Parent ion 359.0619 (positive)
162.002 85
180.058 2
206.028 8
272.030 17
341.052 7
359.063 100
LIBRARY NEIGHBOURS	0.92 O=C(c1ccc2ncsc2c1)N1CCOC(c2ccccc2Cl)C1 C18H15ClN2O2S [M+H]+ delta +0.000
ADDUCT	[M+H]+
CANDIDATE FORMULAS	C11H20ClF4O2PS (0.0 ppm), C18H15ClN2O2S (+1.0 ppm), C24H10N2S (-5.2 ppm), C13H15N2O8P (-5.5 ppm); 151 CHNOPSFCl formulas within 10 ppm
FORMULA	C18H15ClN2O2S
FRAGMENTS	341.052 C18H14ClN2OS+; 206.028 C10H8NO2S+; 162.002 C8H4NOS+
SMILES	O=C(c1ccc2ncsc2c1)N1CCOC(c2cccc(Cl)c2)C1
NAME	6-[2-(3-chlorophenyl)morpholine-4-carbonyl]-1,3-benzothiazole
INSTRUMENT	Bruker timsTOF Pro 2
COLLISION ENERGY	20 eV
CCS	187.6
